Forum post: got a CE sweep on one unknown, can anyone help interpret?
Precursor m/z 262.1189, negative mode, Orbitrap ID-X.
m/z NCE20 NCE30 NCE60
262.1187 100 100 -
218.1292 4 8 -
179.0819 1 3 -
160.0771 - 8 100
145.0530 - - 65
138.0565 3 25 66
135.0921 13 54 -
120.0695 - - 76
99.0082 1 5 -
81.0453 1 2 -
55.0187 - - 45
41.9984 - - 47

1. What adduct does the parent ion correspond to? [M-H]-
2. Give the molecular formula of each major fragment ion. 145.0530 C9H7NO-; 138.0565 C7H8NO2-; 135.0921 C8H11N2-; 120.0695 C7H8N2-; 55.0187 C3H3O-; 41.9984 CNO-
3. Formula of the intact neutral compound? C13H17N3O3
4. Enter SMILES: C1CC1N1C(=O)CC(C(=O)O)C1c1cnn(C)c1C
